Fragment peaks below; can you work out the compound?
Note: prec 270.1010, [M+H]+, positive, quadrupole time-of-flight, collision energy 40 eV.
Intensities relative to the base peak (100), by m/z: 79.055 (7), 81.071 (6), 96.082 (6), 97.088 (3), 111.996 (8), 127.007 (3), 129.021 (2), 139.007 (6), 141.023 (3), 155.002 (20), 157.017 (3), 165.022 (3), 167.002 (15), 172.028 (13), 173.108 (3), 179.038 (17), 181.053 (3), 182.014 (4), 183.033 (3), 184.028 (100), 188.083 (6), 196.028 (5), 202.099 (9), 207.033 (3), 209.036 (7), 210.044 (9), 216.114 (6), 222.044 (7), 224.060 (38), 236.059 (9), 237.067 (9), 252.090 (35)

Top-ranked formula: C12H16ClN3O2
Structure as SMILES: CC(O)C1CCCN1c1ncc(C(N)=O)cc1Cl
